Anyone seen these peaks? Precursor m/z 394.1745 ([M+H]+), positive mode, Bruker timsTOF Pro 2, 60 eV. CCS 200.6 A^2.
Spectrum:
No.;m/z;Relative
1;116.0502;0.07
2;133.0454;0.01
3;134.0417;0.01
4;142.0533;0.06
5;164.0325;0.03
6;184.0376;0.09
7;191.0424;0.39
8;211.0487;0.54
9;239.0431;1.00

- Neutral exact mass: 393.1664
- Precursor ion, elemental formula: C20H23F3N3O2+
- Determine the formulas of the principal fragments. 239.0431 C11H6F3N2O+, 211.0487 C10H6F3N2+
- What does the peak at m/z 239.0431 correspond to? C11H6F3N2O+
- Assign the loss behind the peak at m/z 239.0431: C9H17NO
- Molecular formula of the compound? C20H22F3N3O2
- What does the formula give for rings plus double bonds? 10
- Substructures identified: amide, benzene ring, piperidine, pyrazole, trifluoromethyl
- Molecular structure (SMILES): O=C(c1ccc(-n2ccc(C(F)(F)F)n2)cc1)N1CCC2(CCOCC2)CC1
